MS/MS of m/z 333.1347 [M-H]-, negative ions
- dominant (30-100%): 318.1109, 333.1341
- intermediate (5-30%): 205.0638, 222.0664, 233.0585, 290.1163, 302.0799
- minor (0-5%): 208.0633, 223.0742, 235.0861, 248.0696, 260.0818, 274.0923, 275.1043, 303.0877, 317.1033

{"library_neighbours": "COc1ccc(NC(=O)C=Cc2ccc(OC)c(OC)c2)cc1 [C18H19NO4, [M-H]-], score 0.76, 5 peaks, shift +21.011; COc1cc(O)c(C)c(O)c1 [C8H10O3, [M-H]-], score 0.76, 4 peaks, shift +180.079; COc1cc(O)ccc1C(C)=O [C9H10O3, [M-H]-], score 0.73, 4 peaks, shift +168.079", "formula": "C19H18N4O2", "groups": "lactam; methoxy; benzene ring; imidazole", "smiles": "COc1ccc(-c2nc3ccc(C4=NNC(=O)CC4C)cc3[nH]2)cc1", "name": "pimobendan", "instrument": "Orbitrap ID-X", "collision_energy": "merged NCE 20/45/60"}
